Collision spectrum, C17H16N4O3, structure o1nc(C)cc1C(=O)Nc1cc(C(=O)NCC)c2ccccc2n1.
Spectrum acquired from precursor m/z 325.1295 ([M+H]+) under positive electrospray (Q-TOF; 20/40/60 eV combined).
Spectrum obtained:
82.0291 311
84.0447 58
110.0241 42
128.0504 294
155.0605 39
171.0559 63
199.0870 135
216.1134 124
228.1137 39
242.0928 338
280.0717 65
325.1301 999
